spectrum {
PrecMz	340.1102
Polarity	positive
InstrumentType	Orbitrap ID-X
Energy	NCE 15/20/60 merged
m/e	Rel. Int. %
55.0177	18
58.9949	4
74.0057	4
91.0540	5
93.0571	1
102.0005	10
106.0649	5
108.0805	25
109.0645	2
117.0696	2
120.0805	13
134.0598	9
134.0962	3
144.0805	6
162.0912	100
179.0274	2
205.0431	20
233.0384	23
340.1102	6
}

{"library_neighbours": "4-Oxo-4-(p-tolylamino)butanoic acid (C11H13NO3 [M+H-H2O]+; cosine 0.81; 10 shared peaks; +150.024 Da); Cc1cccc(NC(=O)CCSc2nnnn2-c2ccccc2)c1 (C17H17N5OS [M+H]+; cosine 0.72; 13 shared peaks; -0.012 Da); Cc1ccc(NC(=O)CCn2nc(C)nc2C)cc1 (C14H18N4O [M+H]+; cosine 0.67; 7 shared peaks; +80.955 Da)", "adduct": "[M+H]+", "formula": "C18H17N3O2S", "smiles": "Cc1ccccc1NC(=O)CCSc1nnc(-c2ccccc2)o1"}
